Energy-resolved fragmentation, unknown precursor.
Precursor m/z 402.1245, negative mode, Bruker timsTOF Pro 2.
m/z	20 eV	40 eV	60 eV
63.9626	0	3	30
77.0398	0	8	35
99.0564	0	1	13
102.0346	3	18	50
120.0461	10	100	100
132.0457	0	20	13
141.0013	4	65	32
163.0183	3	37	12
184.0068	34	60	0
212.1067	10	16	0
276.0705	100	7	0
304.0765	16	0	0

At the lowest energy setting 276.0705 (C14H14NO3S-) is the base peak; at the highest, 120.0461 (C7H6NO-) is.
Q: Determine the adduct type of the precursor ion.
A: [M-H]-
Q: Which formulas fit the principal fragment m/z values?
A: 304.0765 C14H14N3O3S-, 276.0705 C14H14NO3S-, 184.0068 C7H6NO3S-, 163.0183 C4H7N2O3S-, 141.0013 C6H5O2S-, 132.0457 C8H6NO-, 120.0461 C7H6NO-, 102.0346 C7H4N-
Q: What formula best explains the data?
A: C18H21N5O4S
Q: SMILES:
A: C#CCCC1(CCNC(=O)c2cccc(S(=O)(=O)N3CCNC(=O)C3)c2)N=N1
